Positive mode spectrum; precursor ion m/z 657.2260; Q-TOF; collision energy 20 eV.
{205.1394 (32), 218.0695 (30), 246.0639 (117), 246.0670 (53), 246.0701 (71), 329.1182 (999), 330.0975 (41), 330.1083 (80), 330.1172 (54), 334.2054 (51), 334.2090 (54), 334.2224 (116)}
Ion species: [2M+H]+
What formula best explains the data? C15H13FN6O2
Fragment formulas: 246.0670 C12H9FN3O2+
Predicted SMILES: O=C(CNC(=O)c1ccn(-c2cccc(F)c2)n1)Nc1cn[nH]c1
